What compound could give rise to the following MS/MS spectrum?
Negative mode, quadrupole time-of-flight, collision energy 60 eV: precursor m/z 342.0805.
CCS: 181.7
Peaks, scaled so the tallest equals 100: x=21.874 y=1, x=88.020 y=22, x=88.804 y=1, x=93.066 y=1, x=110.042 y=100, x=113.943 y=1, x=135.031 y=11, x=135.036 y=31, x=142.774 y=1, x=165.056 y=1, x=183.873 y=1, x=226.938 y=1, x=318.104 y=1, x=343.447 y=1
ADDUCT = [M-H]-
NEUTRAL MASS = 343.0881
PRECURSOR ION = C16H10F2N5O2-
FORMULA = C16H11F2N5O2
SMILES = NC(=O)c1ccc(NC(=O)c2cnn(-c3ccc(F)cc3)n2)c(F)c1
NAME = N-(4-carbamoyl-2-fluorophenyl)-2-(4-fluorophenyl)-2H-1,2,3-triazole-4-carboxamide
